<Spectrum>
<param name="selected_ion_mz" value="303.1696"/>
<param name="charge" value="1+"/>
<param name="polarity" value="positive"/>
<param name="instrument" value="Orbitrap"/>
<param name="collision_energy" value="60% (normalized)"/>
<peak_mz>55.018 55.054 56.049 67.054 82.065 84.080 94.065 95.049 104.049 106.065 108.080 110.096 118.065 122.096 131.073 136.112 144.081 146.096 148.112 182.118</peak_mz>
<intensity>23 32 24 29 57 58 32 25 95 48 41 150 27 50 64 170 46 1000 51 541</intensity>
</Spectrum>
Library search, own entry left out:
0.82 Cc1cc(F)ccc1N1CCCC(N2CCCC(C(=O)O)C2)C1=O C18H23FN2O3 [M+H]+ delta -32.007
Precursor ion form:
[M+H]+
Neutral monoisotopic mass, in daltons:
302.1630
Possible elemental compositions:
C14H26ClF3O (-0.3 ppm), C17H22N2O3 (-2.4 ppm), C8H24FN6O3P (-2.7 ppm); 12 CHNOPSFCl formulas within 5 ppm
What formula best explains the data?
C17H22N2O3
What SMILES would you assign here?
C1CCN(C2CCCN(c3ccccc3)C2=O)CC1C(=O)O
